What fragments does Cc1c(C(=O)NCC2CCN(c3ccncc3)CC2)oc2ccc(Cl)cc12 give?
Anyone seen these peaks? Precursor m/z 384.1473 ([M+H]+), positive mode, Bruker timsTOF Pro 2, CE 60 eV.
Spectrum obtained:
**high, >30%** 79.0418 [C5H5N+], 107.0611 [C6H7N2+], 108.0686 [C6H8N2+], 193.0056 [C10H6ClO2+]
**mid, 5-30%** 133.0767 [C8H9N2+], 137.0158 [C8H6Cl+], 161.1083
